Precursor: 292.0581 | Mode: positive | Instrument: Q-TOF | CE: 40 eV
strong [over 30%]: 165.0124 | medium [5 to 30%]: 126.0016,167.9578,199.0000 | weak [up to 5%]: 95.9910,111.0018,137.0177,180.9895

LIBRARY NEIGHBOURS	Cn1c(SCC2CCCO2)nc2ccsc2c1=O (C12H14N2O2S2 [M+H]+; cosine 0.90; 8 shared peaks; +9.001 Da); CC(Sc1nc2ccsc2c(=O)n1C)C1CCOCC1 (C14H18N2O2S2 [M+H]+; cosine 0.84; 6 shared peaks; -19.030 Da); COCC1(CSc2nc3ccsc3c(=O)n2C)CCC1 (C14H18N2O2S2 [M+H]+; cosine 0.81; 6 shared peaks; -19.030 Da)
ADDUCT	[M+H]+
FORMULA	C13H13N3OS2
FRAGMENTS	199.0000 C7H7N2OS2+; 167.9578 C6H2NOS2+; 165.0124 C7H5N2OS+
RDBE	9
SMILES	Cn1c(SC2CCC(C#N)C2)nc2ccsc2c1=O
